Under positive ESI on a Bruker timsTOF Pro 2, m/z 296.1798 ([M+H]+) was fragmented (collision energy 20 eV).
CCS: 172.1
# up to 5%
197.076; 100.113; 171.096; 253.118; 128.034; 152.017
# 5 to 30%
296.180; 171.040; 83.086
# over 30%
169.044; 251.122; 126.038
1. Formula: C15H25N3OS
2. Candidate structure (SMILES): CN(C)C(CNC(=O)NC(C)(C)C1CC1)c1cccs1
